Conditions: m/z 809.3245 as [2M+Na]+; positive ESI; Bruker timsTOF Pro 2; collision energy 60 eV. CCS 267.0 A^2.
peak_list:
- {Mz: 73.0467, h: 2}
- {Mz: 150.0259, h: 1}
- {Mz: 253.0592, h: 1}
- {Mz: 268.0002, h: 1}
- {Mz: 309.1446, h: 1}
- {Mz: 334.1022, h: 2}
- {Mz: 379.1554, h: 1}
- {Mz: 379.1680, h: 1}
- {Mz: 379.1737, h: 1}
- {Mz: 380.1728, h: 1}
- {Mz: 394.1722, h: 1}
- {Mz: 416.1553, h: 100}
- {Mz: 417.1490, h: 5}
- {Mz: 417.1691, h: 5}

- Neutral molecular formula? C20H22F3N3O2
- Degrees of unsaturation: 10
- Deduced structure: O=C(c1ccc(Cn2ccc(C(F)(F)F)n2)cc1)N1CCC2(CO)CCCC12
